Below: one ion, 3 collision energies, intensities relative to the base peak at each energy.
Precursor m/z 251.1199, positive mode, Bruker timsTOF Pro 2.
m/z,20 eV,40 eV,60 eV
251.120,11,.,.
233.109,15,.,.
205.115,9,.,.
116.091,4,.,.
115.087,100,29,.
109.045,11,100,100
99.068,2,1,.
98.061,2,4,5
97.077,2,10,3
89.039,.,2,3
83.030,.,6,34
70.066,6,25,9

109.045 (C7H6F+) becomes the base peak at high energy, while 115.087 (C5H11N2O+) holds that role at low energy.
ADDUCT: [M+H]+
FORMULA: C13H15FN2O2
SMILES: O=C(Cc1cccc(F)c1)NC1CCCNC1=O
